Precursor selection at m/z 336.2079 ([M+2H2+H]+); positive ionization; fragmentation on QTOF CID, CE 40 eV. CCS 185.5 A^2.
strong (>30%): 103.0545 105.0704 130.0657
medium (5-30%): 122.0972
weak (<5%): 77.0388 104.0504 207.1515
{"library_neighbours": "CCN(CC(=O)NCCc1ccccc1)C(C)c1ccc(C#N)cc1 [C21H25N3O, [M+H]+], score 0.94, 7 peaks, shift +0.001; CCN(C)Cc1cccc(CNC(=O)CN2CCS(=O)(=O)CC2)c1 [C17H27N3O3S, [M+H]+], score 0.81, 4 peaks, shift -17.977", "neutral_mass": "331.1685", "formula": "C21H21N3O", "diagnostic_ions": "77.0388 = phenyl", "smiles": "C1Cc2ccc(C(=O)NC(C)c3ccc(-n4ccnc4)cc3)cc2C1"}
